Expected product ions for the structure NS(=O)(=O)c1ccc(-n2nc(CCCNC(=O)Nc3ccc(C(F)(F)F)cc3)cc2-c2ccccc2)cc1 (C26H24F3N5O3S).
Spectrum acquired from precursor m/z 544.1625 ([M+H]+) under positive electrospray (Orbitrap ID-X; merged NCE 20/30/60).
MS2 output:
103.0542 / 8
130.0652 / 14
157.0886 / 5
158.0966 / 14
162.0525 / 16 C7H7F3N+
231.0923 / 6
232.1000 / 9
238.0648 / 11 C10H12N3O2S+
245.1075 / 10 C17H13N2+
258.1151 / 7
259.1232 / 24
260.1311 / 32
312.0807 / 21
340.1116 / 56 C18H18N3O2S+
357.1381 / 13 C18H21N4O2S+
383.1175 / 100 C19H19N4O3S+
